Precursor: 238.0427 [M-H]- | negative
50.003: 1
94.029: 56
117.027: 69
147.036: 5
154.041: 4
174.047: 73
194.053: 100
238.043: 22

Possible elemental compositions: C5H8ClF2N7 (+0.8 ppm), C15H10ClN (-0.8 ppm), C6H14N3O3PS (+2.6 ppm), C10H7F2N3O2 (-2.7 ppm); 7 CHNOPSFCl formulas within 5 ppm. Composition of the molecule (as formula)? C10H7F2N3O2. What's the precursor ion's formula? C10H6F2N3O2-. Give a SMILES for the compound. O=C(O)c1cnn(-c2ccncc2)c1C(F)F. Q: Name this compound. 5-(difluoromethyl)-1-(pyridin-4-yl)-1H-pyrazole-4-carboxylic acid. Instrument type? Orbitrap ID-X. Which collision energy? NCE 15%.
